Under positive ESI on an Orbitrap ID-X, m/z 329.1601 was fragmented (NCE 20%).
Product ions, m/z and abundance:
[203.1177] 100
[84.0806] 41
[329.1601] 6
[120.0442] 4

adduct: [M+H]+
neutral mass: 328.1535
candidate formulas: C17H28O2S2 (-0.8 ppm), C17H20N4O3 (-2.2 ppm), C14H26F2O4S (+2.6 ppm), C9H22ClFN8O2 (-3.1 ppm); 22 CHNOPSFCl formulas within 5 ppm
formula: C17H20N4O3
fragments: 203.1177 C12H15N2O+; 120.0442 C7H6NO+; 84.0806 C5H10N+
smiles: COc1nccnc1OC1CCCN(C(=O)Cc2cccnc2)C1
